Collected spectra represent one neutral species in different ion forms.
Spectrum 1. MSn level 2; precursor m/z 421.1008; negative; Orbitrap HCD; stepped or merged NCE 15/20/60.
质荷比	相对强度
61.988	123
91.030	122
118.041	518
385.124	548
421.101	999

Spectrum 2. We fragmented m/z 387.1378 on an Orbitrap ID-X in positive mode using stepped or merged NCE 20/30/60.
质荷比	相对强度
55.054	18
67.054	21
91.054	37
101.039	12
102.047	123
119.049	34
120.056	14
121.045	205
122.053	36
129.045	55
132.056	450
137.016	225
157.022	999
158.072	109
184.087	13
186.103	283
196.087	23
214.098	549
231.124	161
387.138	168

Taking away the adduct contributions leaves 386.1314 from 421.1008 as [M+Cl]-; 386.1305 from 387.1378 as [M+H]+.
Formula: C20H20ClFN4O
Fragments: from the [M+H]+ precursor, 214.098 C12H12N3O+, 186.103 C11H12N3+, 157.022 C8H7ClF+, 137.016 C8H6Cl+, 132.056 C7H6N3+
Smiles: CC(NC(=O)C1CCN(c2ccc(C#N)cn2)CC1)c1ccc(Cl)c(F)c1
